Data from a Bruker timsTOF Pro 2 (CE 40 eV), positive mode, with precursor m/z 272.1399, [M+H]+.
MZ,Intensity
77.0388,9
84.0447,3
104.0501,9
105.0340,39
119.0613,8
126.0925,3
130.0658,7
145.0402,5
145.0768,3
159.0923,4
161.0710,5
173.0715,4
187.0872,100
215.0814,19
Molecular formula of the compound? C15H17N3O2
Does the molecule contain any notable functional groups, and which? amide, benzene ring
Structure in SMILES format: O=C(CCCc1nnc(-c2ccccc2)o1)N1CCC1
